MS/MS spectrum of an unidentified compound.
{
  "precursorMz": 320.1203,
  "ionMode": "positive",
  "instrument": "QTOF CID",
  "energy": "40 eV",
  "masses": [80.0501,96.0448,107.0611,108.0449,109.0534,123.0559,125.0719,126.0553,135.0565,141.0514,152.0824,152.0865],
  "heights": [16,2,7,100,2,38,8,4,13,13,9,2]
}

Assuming [M+H]+, what neutral mass results? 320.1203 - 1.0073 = 319.1130 Da.
Elemental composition C16H15F2N3O2 (-0.7 ppm, RDBE 10), picked from 53 formulas within 10 ppm.
The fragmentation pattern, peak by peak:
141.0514 C8H7F2+, loss of C8H9N3O2
108.0449 C6H6NO+, loss of C10H10F2N2O
Hence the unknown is c1ccc(F)c(F)c1CCC(=O)N1CCc2nc[nH]c(=O)c2C1, corresponding to C16H15F2N3O2.
